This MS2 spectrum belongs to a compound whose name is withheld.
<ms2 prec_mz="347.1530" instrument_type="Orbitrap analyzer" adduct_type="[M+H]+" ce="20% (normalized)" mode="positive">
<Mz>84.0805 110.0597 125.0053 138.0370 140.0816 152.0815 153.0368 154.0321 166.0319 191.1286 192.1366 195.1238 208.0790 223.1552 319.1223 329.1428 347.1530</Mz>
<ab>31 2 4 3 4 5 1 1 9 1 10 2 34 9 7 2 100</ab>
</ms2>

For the [M+H]+ case the neutral comes to 347.1530 - 1.0073 = 346.1457 Da.
Within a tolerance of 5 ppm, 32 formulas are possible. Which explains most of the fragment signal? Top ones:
C12H23ClN8S +0.7 ppm, 81%
C17H22N4O2S -1.8 ppm, 100%
C10H19FN10OS +2.7 ppm, 93%
Most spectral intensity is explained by C17H22N4O2S; it sits at -1.8 ppm with RDBE 9.
Which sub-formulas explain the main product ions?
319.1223 C15H19N4O2S+, loss of ethylene (C2H4)
223.1552 C11H19N4O+, loss of C6H4OS
208.0790 C11H14NOS+, loss of C6H9N3O
192.1366 C10H16N4+, loss of C7H7O2S
166.0319 C8H8NOS+, loss of C9H15N3O
152.0815 C7H10N3O+, loss of C10H13NOS
140.0816 C6H10N3O+, loss of C11H13NOS
125.0053 C6H5OS+, loss of C11H18N4O
84.0805 C5H10N+, loss of C12H13N3O2S; tetrahydropyridinium (piperidine type)
These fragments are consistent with 1-{4-[(3-ETHOXYPYRAZIN-2-YL)AMINO]PIPERIDIN-1-YL}-2-(THIOPHEN-2-YL)ETHAN-1-ONE, C17H22N4O2S (CCOc1nccnc1NC1CCN(C(=O)Cc2cccs2)CC1).
